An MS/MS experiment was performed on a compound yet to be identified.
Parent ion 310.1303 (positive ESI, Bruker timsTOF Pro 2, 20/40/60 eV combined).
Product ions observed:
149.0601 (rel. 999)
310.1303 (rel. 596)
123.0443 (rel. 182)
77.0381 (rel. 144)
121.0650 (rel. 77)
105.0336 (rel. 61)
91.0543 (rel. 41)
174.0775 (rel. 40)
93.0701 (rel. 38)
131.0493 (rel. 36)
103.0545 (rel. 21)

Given [M+H]+, one obtains M = 310.1303 - 1.0073 = 309.1230 Da.
32 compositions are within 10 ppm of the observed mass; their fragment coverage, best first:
C16H15N5O2 +1.5 ppm, 100%
C13H16FN5O3 -2.2 ppm, 100%
C11H16ClN9 +4.2 ppm, 100%
C15H19NO6 +5.8 ppm, 100%
Both C16H15N5O2 and C11H16ClN9 account for the product ions equally. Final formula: C16H15N5O2 (+1.5 ppm, RDBE 12).
Main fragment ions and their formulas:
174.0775 C8H8N5+, loss of C8H8O2
149.0601 C9H9O2+, loss of C7H7N5
131.0493 C9H7O+, loss of C7H9N5O
123.0443 C7H7O2+, loss of C9H9N5
121.0650 C8H9O+, loss of C8H7N5O
105.0336 C7H5O+, loss of C9H11N5O
93.0701 C7H9+, loss of C9H7N5O2
91.0543 C7H7+, loss of C9H9N5O2; benzyl/tropylium
77.0381 C6H5+, loss of C10H11N5O2; phenyl
Product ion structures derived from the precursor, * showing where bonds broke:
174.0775 *CNc1cncc(-n2cccn2)n1
149.0601 *Cc1ccc2c(c1)OCCO2
We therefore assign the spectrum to c1cnn(-c2cncc(NCc3ccc4c(c3)OCCO4)n2)c1, a compound of formula C16H15N5O2.
